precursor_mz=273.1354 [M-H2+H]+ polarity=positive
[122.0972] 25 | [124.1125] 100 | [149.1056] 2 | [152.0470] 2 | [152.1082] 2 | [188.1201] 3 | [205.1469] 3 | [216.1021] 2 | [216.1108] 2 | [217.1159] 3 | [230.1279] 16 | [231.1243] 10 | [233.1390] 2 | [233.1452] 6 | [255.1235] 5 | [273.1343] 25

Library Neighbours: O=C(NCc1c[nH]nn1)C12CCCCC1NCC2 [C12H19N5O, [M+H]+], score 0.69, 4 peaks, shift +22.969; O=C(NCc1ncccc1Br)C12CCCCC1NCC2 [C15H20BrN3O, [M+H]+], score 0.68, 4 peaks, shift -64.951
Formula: C14H18N4O2
Fragments: 255.1235 C14H15N4O+, 231.1243 C12H15N4O+, 230.1279 C13H16N3O+, 124.1125 C8H14N+, 122.0972 C8H12N+
Groups: secondary amine; pyrrolidine
Smiles: Cc1nc(-c2noc(C34CCCCC3NCC4)n2)co1
Name: rac-(3aR,7aS)-3a-[3-(2-methyl-1,3-oxazol-4-yl)-1,2,4-oxadiazol-5-yl]-octahydro-1H-indole
Instrument: Bruker timsTOF Pro 2
Collision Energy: 20 eV
Ccs: 166.8
